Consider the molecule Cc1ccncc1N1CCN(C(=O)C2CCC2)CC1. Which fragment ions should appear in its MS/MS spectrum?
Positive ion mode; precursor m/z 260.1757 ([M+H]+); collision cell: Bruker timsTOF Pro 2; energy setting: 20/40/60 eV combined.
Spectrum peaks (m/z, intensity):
(260.176,999), (232.145,93), (178.134,937), (176.119,46), (135.092,232), (121.077,82), (119.061,65), (83.059,70)
CCS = 166.2
